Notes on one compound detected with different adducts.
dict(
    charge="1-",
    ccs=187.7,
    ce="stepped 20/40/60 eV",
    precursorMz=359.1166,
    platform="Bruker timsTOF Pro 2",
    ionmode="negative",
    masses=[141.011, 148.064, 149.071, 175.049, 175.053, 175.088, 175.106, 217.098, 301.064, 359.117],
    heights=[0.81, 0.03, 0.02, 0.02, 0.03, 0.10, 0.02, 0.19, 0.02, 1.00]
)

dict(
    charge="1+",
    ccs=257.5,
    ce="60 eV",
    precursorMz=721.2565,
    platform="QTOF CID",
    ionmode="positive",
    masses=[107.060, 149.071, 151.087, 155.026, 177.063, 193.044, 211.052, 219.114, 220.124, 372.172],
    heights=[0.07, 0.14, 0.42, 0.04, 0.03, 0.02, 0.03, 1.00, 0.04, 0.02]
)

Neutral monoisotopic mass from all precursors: 360.1239 from 359.1166 as [M-H]-, 360.1246 from 721.2565 as [2M+H]+.
Formula: C19H21ClN2O3
Fragments: from the [M-H]- precursor, 217.098 C12H13N2O2-; 175.088 C10H11N2O-; 141.011 C7H6ClO-
Smiles: CC(=O)Nc1ccc(NC(=O)CCCOc2ccc(Cl)cc2C)cc1
